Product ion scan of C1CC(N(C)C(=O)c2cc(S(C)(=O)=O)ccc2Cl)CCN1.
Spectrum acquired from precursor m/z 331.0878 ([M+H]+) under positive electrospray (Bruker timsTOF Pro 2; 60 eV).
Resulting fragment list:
strong (>30%): 84.0816 109.9924 137.9880 169.0291 216.9740
medium (5-30%): 138.9965 151.0177 188.9769
Collision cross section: 179.2
